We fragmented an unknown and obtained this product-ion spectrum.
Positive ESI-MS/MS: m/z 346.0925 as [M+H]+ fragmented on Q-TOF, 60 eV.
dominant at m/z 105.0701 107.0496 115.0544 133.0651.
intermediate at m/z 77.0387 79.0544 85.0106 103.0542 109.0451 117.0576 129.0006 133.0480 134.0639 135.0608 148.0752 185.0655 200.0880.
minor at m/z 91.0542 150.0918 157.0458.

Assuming [M+H]+, subtracting the adduct gives 346.0925 - 1.0073 = 345.0852 Da for the neutral.
Considering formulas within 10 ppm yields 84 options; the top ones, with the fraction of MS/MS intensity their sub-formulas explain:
C8H17F2N7O2S2 -0.3 ppm, 98%
C10H15N7O5S -0.9 ppm, 98%
C15H17F2NO4S +1.7 ppm, 100%
C11H16FN7OS2 +3.0 ppm, 100%
C9H18F2N5O3PS +4.7 ppm, 100%
On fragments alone C15H17F2NO4S and C11H16FN7OS2 are a draw. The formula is C15H17F2NO4S (+1.7 ppm, RDBE 7).
With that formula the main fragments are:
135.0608 C9H8F+, loss of C6H10FNO4S
134.0639 C5H12NOS+, loss of C10H6F2O3
133.0651 C9H9O+, loss of C6H9F2NO3S
117.0576 C8H7N+, loss of C7H11F2O4S
115.0544 C9H7+, loss of C6H11F2NO4S
107.0496 C7H7O+, loss of C8H11F2NO3S
105.0701 C8H9+, loss of C7H9F2NO4S
Substructure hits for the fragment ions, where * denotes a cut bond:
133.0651 *Oc1ccc(C2CC2*)cc1
115.0544 *c1ccc(C2CC2*)cc1
Formula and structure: C15H17F2NO4S; O=C(NC1CC1c1ccc(OC(F)F)cc1)C1CCS(=O)(=O)C1
